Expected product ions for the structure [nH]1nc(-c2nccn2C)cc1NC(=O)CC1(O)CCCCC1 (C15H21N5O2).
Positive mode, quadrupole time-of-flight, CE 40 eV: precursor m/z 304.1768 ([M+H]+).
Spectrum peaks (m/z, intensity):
STRONG, > 30 %:
190.073 [C8H8N5O+]
MEDIUM, 5–30 %:
134.072 [C7H8N3+], 164.094 [C7H10N5+], 188.094 [C9H10N5+], 268.156 [C15H18N5+], 286.167 [C15H20N5O+]
WEAK, ≤ 5 %:
95.086 [C7H11+], 119.061, 174.078 [C8H8N5+], 206.104 [C9H12N5O+]
Ion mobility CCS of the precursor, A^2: 178.1
